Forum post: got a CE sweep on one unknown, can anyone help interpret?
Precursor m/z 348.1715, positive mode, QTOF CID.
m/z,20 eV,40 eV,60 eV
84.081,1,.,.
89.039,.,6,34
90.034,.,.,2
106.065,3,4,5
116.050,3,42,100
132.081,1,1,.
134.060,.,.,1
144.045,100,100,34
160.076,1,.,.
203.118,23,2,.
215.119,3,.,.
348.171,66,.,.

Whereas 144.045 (C9H6NO+) is the most intense fragment under gentle conditions, 116.050 (C8H6N+) prevails under harsh ones.
Note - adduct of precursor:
[M+H]+
Best-fit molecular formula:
C21H21N3O2
Deduced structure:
c1ccccc1N1CCC(N(CC)C(=O)c2cccc(CC#N)c2)C1=O
